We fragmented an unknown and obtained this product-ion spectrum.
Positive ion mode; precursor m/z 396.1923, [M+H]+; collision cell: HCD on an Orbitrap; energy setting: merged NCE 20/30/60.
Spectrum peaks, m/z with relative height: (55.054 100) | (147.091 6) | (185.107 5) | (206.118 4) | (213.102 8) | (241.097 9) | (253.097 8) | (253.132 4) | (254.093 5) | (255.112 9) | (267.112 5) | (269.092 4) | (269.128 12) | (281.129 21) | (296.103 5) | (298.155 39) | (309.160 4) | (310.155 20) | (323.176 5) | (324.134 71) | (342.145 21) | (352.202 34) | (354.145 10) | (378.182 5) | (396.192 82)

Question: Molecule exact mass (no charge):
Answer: 395.1845
Question: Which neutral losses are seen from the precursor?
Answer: CO2 (carbon dioxide) to 352.202
Question: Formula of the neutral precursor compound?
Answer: C22H25N3O4
Question: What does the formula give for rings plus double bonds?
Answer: 12
Question: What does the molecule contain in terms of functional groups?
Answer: phenol, secondary amine, carbamate, benzene ring, pyridine, piperidine
Question: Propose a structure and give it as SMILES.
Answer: O=C1Nc2nc(-c3c(O)cccc3OCC3CC3)cc(C3CCCNC3)c2CO1
